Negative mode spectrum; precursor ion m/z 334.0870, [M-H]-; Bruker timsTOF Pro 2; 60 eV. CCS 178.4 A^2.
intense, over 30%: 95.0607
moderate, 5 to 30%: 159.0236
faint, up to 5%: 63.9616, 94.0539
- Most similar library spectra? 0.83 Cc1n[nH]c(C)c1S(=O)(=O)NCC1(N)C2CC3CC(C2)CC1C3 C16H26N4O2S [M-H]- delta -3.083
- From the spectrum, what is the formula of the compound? C15H17N3O4S
- Top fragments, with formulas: 159.0236 C5H7N2O2S-; 95.0607 C5H7N2-
- Propose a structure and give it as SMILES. Cc1nc(S(=O)(=O)N2CCC(C(=O)O)c3ccccc32)cn1C
- State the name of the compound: 1-[(1,2-dimethyl-1H-imidazol-4-yl)sulfonyl]-1,2,3,4-tetrahydroquinoline-4-carboxylic acid
